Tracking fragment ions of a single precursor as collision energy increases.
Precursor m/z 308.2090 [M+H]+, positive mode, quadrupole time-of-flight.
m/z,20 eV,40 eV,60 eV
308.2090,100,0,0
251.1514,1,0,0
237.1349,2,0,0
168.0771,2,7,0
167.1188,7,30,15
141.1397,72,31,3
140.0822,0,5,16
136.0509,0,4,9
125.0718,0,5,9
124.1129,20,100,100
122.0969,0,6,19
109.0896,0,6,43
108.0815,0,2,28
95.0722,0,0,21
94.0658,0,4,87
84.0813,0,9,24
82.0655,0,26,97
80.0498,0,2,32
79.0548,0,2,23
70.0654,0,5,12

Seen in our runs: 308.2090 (C15H26N5O2+) tops the low-energy scan, 124.1129 (C8H14N+) tops the high-energy scan.
{"formula": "C15H25N5O2", "smiles": "COCCn1cc(NC(=O)NC2CN(C3CC3)CC2C)cn1"}
